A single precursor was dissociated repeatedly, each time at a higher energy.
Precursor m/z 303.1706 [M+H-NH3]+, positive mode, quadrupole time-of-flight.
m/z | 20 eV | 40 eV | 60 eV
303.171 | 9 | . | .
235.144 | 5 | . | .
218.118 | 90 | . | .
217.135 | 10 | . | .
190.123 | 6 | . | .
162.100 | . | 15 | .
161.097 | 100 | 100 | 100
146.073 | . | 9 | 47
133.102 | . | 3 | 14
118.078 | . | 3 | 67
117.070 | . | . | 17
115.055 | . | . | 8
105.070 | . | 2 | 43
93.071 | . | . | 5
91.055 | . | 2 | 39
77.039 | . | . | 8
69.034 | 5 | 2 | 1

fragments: 218.118 C13H16NO2+; 217.135 C13H17N2O+; 161.097 C11H13O+; 146.073 C10H10O+; 133.102 C10H13+; 118.078 C9H10+; 117.070 C9H9+
formula: C17H25N3O3
smiles: CC(CC(N)=O)NC(=O)CNC(=O)c1ccc(C(C)(C)C)cc1
